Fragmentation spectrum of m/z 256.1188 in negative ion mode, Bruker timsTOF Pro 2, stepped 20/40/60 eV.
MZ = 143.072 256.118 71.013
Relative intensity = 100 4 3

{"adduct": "[M-H]-", "formula": "C12H19NO5", "groups": "carboxylic acid, amide, morpholine", "name": "4-[2-(cyclopropylmethoxy)propanoyl]morpholine-3-carboxylic acid", "smiles": "CC(OCC1CC1)C(=O)N1CCOCC1C(=O)O"}
